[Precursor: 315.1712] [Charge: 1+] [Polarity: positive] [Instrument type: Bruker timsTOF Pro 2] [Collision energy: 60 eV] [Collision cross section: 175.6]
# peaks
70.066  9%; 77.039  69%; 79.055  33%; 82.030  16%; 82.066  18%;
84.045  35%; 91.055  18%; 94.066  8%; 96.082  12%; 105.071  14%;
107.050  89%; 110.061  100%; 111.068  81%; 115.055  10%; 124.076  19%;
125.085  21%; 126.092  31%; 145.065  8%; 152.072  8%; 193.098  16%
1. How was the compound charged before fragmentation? [M+H]+
2. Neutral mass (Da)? 314.1630
3. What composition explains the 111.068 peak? C6H9NO+
4. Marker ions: 91.055 = benzyl/tropylium; 77.039 = phenyl
5. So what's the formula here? C18H22N2O3
6. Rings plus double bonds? 9
7. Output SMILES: Cc1nc(C(C)C)oc1C(=O)N1Cc2ccccc2OC(C)C1
